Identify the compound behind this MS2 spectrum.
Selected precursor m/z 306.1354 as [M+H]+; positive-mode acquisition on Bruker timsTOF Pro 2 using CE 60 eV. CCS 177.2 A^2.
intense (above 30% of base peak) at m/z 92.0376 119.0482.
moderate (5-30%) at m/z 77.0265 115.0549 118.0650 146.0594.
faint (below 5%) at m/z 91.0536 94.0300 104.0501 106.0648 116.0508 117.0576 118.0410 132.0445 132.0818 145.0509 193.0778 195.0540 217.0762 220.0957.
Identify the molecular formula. C17H15N5O. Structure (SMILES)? C=CCN(C(=O)c1ccnc(-n2cncn2)c1)c1ccccc1.
